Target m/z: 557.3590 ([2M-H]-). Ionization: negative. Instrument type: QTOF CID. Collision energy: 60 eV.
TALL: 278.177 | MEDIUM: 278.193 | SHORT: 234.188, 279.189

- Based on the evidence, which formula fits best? C16H25NO3
- Main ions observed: 278.177 C16H24NO3-
- Structure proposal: CC(C)C(NC(=O)C12CC3CC(CC(C3)C1)C2)C(=O)O
- What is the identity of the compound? 2-[(adamantan-1-yl)formamido]-3-methylbutanoic acid
